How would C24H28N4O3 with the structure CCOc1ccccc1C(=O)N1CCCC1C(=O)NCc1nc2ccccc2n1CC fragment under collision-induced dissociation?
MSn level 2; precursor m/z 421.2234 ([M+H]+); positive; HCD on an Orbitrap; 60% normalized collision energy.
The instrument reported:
dominant [> 30 %]: 121.0281 [C7H5O2+]; 121.0645 [C8H9O+]; 149.0594 [C9H9O2+]. intermediate [5–30 %]: 91.0539 [C7H7+]; 93.0696 [C7H9+]; 103.0538 [C8H7+]; 131.0489 [C9H7O+]; 159.0914 [C10H11N2+]. minor [≤ 5 %]: 55.0176 [C3H3O+].
